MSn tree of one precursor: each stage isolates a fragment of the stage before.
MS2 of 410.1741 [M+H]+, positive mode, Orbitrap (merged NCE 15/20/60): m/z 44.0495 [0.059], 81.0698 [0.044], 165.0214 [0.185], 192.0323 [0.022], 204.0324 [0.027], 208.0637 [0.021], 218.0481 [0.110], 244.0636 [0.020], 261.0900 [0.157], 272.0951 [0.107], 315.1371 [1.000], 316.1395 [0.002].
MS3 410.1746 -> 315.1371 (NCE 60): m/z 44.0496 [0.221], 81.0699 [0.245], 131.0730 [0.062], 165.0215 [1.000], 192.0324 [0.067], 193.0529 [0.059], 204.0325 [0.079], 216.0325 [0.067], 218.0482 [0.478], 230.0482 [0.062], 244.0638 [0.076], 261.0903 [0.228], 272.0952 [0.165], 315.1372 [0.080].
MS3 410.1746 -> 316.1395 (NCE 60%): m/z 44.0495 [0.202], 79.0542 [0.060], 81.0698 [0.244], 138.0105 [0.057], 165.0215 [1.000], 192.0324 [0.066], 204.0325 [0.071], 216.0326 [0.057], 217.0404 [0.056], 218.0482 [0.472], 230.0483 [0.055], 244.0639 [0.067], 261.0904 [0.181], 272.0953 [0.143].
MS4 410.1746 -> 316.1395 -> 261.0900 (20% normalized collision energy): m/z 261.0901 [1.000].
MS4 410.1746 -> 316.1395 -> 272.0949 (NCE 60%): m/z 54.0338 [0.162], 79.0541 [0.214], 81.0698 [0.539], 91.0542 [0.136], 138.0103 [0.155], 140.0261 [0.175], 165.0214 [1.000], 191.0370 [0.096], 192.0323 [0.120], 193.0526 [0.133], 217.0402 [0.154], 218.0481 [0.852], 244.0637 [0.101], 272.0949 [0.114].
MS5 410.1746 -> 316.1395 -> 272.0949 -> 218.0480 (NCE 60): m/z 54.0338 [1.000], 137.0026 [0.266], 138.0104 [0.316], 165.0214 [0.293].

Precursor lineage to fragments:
C22H25ClN5O+ -(C5H5NO)-> C17H20ClN4+
Formula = C22H24ClN5O
Name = Balovaptan
Smiles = CN1Cc2cc(Cl)ccc2-n2c(nnc2C2CCC(Oc3ccccn3)CC2)C1
